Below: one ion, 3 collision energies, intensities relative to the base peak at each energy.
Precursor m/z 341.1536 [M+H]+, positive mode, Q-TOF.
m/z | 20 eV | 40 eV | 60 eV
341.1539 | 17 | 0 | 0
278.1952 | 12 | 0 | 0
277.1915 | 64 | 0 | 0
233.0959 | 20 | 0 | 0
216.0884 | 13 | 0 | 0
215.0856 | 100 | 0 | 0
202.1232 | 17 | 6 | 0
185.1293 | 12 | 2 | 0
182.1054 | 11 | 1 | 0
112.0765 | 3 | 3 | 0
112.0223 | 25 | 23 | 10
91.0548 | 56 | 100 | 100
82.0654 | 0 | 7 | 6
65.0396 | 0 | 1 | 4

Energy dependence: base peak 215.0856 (C9H15N2O2S+) at low CE -> 91.0548 (C7H7+) at high CE.
{"fragments": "233.0959 C9H17N2O3S+, 215.0856 C9H15N2O2S+, 185.1293 C9H17N2O2+, 112.0223 C5H6NS+, 91.0548 C7H7+", "formula": "C16H24N2O4S", "smiles": "O=C(NCCCO)C1CCN(S(=O)(=O)Cc2ccccc2)CC1"}
